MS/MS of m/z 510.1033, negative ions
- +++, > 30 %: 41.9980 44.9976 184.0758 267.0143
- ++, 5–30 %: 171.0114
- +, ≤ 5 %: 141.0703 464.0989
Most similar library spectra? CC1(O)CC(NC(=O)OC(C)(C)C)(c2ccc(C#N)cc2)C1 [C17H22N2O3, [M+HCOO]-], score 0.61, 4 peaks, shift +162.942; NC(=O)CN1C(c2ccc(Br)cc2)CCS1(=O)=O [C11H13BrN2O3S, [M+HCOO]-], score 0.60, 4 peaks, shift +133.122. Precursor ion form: [M+HCOO]-. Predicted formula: C25H23NO4S2. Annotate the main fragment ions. 464.0989 C25H22NO4S2-; 267.0143 C12H11O3S2-; 184.0758 C12H10NO-; 171.0114 C7H7O3S-; 41.9980 CNO-. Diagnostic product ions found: 41.9980 = cyanate. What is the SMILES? COc1ccc(S(=O)(=O)C(CNC(=O)Cc2cccc3ccccc23)c2cccs2)cc1. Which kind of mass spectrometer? Orbitrap ID-X. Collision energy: NCE 15%.
